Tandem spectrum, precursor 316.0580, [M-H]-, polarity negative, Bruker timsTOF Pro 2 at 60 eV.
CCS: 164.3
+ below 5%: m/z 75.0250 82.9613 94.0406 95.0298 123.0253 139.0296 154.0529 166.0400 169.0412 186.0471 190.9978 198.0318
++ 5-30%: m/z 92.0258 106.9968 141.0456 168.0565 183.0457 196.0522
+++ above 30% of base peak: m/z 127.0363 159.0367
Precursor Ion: C12H12F2N3O3S-
Formula: C12H13F2N3O3S
Groups: alcohol; sulfonamide; benzene ring; pyrazole
Smiles: O=S(=O)(Nc1cnn(CCO)c1)c1ccccc1C(F)F
